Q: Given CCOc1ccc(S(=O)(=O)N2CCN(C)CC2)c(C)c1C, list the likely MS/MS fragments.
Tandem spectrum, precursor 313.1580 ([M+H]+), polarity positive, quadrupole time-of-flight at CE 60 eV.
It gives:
above 30% of base peak	77.0391 [C6H5+]	79.0548	91.0548 [C7H7+]	103.0547 [C8H7+]	105.0702 [C8H9+]
5-30%	93.0701 [C7H9+]	99.0920 [C5H11N2+]	105.0339	115.0549 [C9H7+]	116.0623 [C9H8+]	119.0496 [C8H7O+]	119.0858 [C9H11+]	120.0573 [C8H8O+]	133.0657 [C9H9O+]	134.0727 [C9H10O+]	137.0601
Ion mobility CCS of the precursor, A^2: 174.6
